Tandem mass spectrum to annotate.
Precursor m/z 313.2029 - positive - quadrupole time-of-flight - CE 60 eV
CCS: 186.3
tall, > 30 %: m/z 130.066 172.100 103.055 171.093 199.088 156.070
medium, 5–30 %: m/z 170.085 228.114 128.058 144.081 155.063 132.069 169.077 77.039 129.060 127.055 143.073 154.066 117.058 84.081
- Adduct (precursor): [M+H]+
- Neutral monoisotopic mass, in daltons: 312.1950
- Peak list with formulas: 199.088 C12H11N2O+; 172.100 C11H12N2+; 171.093 C11H11N2+; 156.070 C10H8N2+; 130.066 C9H8N+
- Marker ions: 77.039 = phenyl
- Give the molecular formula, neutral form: C18H24N4O
- Deduced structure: Cc1cc(C)n(-c2ccc(C(=O)N3CCNC(C)(C)C3)cc2)n1
